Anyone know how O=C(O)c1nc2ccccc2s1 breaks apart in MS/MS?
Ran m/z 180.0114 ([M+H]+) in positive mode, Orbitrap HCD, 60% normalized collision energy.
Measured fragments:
      m/z Abundance
-------------------
  63.0226         8
  81.0332         5
  86.0033         8
  90.0336        46
 106.9948        15
 109.0105         3
 132.9979         3
 134.0058       100
 152.0164        29
 180.0115         4
